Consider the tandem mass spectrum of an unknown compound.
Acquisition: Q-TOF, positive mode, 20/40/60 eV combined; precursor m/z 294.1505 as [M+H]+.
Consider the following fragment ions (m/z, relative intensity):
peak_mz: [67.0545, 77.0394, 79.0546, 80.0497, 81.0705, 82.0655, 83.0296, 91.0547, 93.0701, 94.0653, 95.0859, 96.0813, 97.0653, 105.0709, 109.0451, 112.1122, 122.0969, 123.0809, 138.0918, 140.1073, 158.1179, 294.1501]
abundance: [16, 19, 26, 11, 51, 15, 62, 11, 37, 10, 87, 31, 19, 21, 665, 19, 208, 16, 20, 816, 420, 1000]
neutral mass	293.1427
precursor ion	C16H21FNO3+
fragments	158.1179 C8H16NO2+, 140.1073 C8H14NO+, 109.0451 C7H6F+
diagnostic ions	109.0451 = fluorobenzyl
formula	C16H20FNO3
rdbe	7
groups	carboxylic acid; amide; benzene ring; piperidine; aryl fluoride
smiles	O=C(O)CCC1CCN(C(=O)Cc2cccc(F)c2)CC1
